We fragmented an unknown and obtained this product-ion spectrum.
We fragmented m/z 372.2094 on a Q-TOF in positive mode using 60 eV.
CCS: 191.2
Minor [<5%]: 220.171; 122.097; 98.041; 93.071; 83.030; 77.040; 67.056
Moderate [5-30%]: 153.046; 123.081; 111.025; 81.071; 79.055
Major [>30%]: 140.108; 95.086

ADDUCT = [M+H]+
FORMULA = C21H26FN3O2
SMILES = O=C(NC1CCC(Nc2nc3cc(F)ccc3o2)CC1)C12CCC(CC1)C2
